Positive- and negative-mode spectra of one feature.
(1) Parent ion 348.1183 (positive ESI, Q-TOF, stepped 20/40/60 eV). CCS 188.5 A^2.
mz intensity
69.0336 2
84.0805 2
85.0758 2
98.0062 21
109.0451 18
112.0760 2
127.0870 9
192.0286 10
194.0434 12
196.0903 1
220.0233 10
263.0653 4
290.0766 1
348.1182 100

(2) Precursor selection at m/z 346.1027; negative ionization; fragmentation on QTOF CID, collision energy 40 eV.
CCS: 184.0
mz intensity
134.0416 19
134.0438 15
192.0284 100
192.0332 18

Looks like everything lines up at 347.1110 from 348.1183 as [M+H]+; 347.1100 from 346.1027 as [M-H]- neutral.
- Which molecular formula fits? C17H18FN3O2S
- Annotated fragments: from the [M-H]- precursor, 192.0284 C10H7FNS-
- Proposed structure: CC1(C)C(=O)NCCN1C(=O)c1cnc(Cc2ccc(F)cc2)s1
